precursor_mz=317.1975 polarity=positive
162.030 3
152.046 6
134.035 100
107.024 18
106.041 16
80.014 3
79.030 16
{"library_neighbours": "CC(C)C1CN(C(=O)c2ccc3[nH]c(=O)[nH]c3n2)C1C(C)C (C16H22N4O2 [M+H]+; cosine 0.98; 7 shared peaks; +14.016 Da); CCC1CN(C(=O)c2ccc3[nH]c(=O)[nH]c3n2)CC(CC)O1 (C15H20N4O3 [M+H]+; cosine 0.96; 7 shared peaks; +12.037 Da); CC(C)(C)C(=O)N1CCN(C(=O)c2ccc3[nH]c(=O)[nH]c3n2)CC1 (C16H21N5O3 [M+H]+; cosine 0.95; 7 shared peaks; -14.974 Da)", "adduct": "[M+H]+", "neutral_mass": "316.1899", "formula": "C17H24N4O2", "fragments": "134.035 C6H4N3O+; 106.041 C5H4N3+", "groups": "amide, pyridine, imidazole", "smiles": "CC(C)CC1CCCCCN1C(=O)c1ccc2[nH]c(=O)[nH]c2n1", "instrument": "Bruker timsTOF Pro 2", "collision_energy": "60 eV", "ccs": "180.0"}
